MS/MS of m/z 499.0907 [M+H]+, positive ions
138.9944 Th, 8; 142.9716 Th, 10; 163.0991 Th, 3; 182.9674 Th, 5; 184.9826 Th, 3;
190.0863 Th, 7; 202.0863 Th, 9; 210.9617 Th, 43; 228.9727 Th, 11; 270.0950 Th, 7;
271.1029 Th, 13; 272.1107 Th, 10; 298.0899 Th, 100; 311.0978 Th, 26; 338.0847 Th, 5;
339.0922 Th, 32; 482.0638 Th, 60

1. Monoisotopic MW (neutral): 498.0839
2. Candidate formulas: C25H23ClN2O3S2 (-0.9 ppm), C23H14ClF3N6O2 (+3.1 ppm), C13H20ClF5N8OS2 (+4.8 ppm); 290 CHNOPSFCl formulas within 5 ppm
3. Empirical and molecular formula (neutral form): C25H23ClN2O3S2
4. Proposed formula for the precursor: C25H24ClN2O3S2+
5. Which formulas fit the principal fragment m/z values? 482.0638 C25H21ClNO3S2+, 338.0847 C19H16NO3S+, 298.0899 C17H16NO2S+, 272.1107 C16H18NOS+, 270.0950 C16H16NOS+, 210.9617 C9H4ClO2S+, 202.0863 C12H12NO2+, 142.9716 C6H4ClS+
6. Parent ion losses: H3N (ammonia) to 482.0638
7. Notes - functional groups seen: lactam, aniline nitrogen, thioether, benzene ring, morpholine, thiophene, aryl chloride
8. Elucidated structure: O=C1NC(c2ccc(N3CCOCC3)cc2)(c2ccsc2)CC(O)=C1Sc1ccccc1Cl
9. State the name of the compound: GNE-140
10. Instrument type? Orbitrap ID-X
11. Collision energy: 30% (normalized)
